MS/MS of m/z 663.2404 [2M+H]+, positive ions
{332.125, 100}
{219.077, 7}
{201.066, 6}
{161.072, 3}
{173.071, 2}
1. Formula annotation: C16H17N3O5
2. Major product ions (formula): 332.125 C16H18N3O5+; 201.066 C11H9N2O2+; 161.072 C9H9N2O+
3. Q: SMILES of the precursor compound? Cc1cccc2c(=O)n(CC(=O)N3CCOCC3C(=O)O)cnc12
4. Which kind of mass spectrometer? Bruker timsTOF Pro 2
5. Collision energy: stepped 20/40/60 eV
6. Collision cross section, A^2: 239.0
